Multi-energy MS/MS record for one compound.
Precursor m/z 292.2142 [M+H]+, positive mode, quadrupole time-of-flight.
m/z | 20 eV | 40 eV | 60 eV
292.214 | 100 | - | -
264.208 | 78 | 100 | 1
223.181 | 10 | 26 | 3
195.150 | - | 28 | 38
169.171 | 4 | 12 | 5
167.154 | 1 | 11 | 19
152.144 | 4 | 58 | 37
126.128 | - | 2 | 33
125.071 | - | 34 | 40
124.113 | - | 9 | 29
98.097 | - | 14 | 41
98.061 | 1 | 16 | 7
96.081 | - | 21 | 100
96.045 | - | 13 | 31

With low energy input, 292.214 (C15H26N5O+) is the prominent product ion; with high energy input, 96.081 (C6H10N+) is.
Question: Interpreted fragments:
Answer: 195.150 C11H19N2O+, 169.171 C10H21N2+, 167.154 C10H19N2+, 152.144 C10H18N+, 126.128 C8H16N+, 124.113 C8H14N+, 98.097 C6H12N+, 98.061 C5H8NO+
Question: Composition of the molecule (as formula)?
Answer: C15H25N5O
Question: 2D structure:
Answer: CN1CCC(C2CCN(C(=O)Cc3cnnn3C)C2)CC1
